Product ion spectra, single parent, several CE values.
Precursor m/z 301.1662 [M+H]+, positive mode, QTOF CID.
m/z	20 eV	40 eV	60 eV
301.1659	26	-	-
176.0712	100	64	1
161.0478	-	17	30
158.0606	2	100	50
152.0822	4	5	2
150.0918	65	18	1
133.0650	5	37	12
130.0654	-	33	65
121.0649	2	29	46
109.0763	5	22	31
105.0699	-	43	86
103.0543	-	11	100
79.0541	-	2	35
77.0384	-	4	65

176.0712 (C10H10NO2+) dominates at low energy and 103.0543 (C8H7+) at high energy.
{"formula": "C16H20N4O2", "smiles": "Cn1cc(CCNC(=O)N2CCc3ccc(O)cc3C2)cn1"}
